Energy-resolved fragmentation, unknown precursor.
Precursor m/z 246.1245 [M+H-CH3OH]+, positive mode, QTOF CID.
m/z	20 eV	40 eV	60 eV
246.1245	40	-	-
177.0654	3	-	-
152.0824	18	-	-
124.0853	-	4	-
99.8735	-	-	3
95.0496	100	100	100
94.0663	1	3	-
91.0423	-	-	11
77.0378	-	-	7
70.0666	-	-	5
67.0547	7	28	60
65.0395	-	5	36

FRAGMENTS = 152.0824 C7H10N3O+; 95.0496 C6H7O+; 91.0423 C6H5N+; 67.0547 C5H7+; 65.0395 C5H5+
FORMULA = C14H19N3O3
SMILES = CCCc1nc(-c2noc(C3(OC)CCCC3)n2)co1
